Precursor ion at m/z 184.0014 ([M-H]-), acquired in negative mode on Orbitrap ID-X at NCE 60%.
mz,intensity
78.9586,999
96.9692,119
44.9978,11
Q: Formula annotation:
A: C3H8NO6P
Q: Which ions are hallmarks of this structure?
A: 96.9692 = dihydrogen phosphate, 78.9586 = metaphosphate
Q: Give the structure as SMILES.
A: NC(COP(=O)(O)O)C(=O)O
Q: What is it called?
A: dl-O-Phosphoserine
Q: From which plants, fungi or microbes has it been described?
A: Escherichia coli, Homo sapiens, among others
